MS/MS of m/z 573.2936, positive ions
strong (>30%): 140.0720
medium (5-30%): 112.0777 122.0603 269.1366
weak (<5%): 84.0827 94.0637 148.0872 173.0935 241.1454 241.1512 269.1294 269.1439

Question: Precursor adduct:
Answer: [2M+H]+
Question: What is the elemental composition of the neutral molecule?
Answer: C15H18N4O2
Question: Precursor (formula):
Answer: C30H37N8O4+
Question: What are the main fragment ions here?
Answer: 148.0872 C8H10N3+; 140.0720 C7H10NO2+; 122.0603 C7H8NO+
Question: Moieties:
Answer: amide; lactam; benzene ring; pyrazole
Question: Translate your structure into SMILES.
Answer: Cc1n[nH]c2cc(NC(=O)CC3CCN(C)C3=O)ccc12
Question: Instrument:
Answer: Bruker timsTOF Pro 2
Question: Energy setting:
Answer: 60 eV
Question: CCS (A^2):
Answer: 235.4
